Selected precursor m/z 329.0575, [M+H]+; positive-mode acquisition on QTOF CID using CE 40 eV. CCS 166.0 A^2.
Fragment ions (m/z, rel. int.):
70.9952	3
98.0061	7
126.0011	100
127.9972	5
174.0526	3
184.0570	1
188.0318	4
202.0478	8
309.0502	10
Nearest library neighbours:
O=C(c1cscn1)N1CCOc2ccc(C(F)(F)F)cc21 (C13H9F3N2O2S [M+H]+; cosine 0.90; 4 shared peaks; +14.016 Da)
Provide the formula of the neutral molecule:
C14H11F3N2O2S
Precursor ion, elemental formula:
C14H12F3N2O2S+
Annotate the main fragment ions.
309.0502 C14H11F2N2O2S+; 202.0478 C9H7F3NO+; 126.0011 C5H4NOS+
Translate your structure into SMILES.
FC(F)(F)c1ccc2c(c1)N(C(=O)c1scnc1C)CCO2
Putative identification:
4-(4-methyl-1,3-thiazole-5-carbonyl)-6-(trifluoromethyl)-3,4-dihydro-2H-1,4-benzoxazine
